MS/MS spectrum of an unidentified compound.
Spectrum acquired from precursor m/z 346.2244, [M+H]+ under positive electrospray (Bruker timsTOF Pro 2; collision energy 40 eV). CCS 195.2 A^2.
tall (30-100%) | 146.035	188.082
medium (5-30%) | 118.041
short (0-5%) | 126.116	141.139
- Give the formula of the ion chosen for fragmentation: C18H28N5O2+
- Which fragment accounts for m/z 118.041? C6H4N3+
- The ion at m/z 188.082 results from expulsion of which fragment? C8H18N2O
- Predicted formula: C18H27N5O2
- Ring/double-bond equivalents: 8
- Propose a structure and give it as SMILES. CC(O)CN1CCN(C(=O)c2cnc3c(cnn3C(C)C)c2)C(C)C1
